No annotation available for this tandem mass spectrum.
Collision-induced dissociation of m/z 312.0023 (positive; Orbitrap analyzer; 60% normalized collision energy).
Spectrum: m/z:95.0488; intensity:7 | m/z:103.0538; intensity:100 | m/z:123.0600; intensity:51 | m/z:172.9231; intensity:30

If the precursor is [M+H]+, then M = 312.0023 - 1.0073 = 310.9950 Da.
Allowing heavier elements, C13H11BrFNO2 fits at -2.2 ppm (RDBE 8).
Fragment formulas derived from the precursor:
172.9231 C5H2BrO2+, loss of C8H10FN
123.0600 C8H8F+, loss of C5H4BrNO2
103.0538 C8H7+, loss of C5H5BrFNO2
Likely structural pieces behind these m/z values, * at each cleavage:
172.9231 *C(=O)c1ccc(Br)o1
123.0600 *CCc1ccc(F)cc1
103.0538 *CCc1ccc(*)cc1
The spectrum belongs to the C13H11BrFNO2 compound C(Cc1ccc(F)cc1)NC(=O)c1ccc(Br)o1.
